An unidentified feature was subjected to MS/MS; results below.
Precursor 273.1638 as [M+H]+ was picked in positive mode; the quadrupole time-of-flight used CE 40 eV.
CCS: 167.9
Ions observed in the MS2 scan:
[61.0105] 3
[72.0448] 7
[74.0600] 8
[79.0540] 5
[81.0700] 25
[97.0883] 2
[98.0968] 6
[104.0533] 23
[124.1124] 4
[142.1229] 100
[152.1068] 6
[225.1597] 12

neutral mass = 272.1558
precursor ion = C13H25N2O2S+
fragments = 225.1597 C12H21N2O2+, 142.1229 C8H16NO+, 104.0533 C4H10NS+, 81.0700 C6H9+, 74.0600 C3H8NO+
neutral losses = CH4S (methanethiol) to 225.1597
formula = C13H24N2O2S
rdbe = 3
groups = amide, primary amine, thioether, morpholine
smiles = CSCCC(N)C(=O)N1CCOC2(CCCC2)C1
